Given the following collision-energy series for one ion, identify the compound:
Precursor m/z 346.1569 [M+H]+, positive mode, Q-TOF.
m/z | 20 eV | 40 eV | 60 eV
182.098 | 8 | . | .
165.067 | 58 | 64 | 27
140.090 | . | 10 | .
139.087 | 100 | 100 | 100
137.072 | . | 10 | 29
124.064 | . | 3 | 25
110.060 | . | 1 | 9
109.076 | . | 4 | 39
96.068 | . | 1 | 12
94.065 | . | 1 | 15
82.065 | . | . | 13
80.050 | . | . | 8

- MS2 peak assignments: 139.087 C7H11N2O+, 124.064 C6H8N2O+, 109.076 C6H9N2+, 96.068 C5H8N2+, 94.065 C6H8N+, 82.065 C5H8N+
- Formula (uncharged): C18H20FN3O3
- Compound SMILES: Cc1ccn(C)c(=O)c1NC(=O)NCc1cccc(OC2CC2)c1F
